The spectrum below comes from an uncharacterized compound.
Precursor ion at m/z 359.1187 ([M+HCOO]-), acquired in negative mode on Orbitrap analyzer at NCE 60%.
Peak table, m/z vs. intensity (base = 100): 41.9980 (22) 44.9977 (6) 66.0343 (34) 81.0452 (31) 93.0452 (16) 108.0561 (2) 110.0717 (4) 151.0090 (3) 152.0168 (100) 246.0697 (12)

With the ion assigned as [M+HCOO]-, the free molecule has mass 359.1187 - 44.9982 = 314.1205.
Accurate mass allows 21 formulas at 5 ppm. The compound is C16H18N4OS (+1.2 ppm, 10 rings plus double bonds).
Diagnostic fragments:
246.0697 C12H12N3OS-, loss of C5H7NO2
93.0452 C5H5N2-, loss of C12H14N2O3S
81.0452 C4H5N2-, loss of C13H14N2O3S
66.0343 C4H4N-, loss of C13H15N3O3S
41.9980 CNO-, loss of C16H19N3O2S; cyanate
Structural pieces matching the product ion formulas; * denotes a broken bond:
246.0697 *C(CC(=O)NCCc1cnc[nH]1)c1ccsc1
93.0452 *CCc1cnc[nH]1
81.0452 *Cc1cnc[nH]1
66.0343 *n1cccc1
The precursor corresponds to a C16H18N4OS species with structure O=C(CC(c1ccsc1)n1cccc1)NCCc1cnc[nH]1.
